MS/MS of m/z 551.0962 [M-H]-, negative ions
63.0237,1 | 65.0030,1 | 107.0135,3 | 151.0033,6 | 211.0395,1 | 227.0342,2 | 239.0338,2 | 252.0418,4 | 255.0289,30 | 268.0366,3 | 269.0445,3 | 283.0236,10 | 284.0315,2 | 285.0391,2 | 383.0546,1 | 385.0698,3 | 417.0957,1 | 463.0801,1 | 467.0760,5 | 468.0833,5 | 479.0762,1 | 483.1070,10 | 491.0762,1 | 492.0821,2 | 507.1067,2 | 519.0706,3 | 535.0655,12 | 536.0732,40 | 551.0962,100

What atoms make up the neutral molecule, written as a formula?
C31H20O10
What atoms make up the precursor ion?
C31H19O10-
Neutral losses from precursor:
CH3 (a methyl radical) to 536.0732
npclassifier:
Shikimates and Phenylpropanoids / Flavonoids
Can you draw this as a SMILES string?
COc1ccc(-c2cc(=O)c3c(O)cc(O)cc3o2)cc1Oc1ccc(-c2cc(=O)c3c(O)cc(O)cc3o2)cc1
Proper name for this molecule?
4'-O-Methylochnaflavone
Which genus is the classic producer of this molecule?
Ochna
MS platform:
Orbitrap ID-X, MSn scans merged into one pseudo-MS2
Energy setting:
NCE 20/40/45/60 merged
